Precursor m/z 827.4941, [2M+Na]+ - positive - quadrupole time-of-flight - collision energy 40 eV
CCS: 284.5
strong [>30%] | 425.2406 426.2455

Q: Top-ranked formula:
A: C23H34N2O4
